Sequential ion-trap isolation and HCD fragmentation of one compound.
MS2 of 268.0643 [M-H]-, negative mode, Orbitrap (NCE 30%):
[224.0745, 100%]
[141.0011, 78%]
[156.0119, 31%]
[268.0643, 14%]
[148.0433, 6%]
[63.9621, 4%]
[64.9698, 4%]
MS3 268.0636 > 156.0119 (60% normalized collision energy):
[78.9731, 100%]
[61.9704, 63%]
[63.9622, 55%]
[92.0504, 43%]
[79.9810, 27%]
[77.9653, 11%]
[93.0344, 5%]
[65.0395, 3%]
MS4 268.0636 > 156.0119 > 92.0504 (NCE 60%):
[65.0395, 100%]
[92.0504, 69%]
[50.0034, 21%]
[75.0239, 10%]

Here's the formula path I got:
C12H14NO4S- -(C6H8O2)-> C6H6NO2S- -(O2S)-> C6H6N-
Predicted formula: C12H15NO4S. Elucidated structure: O=C(O)C1CCN(S(=O)(=O)c2ccccc2)CC1.
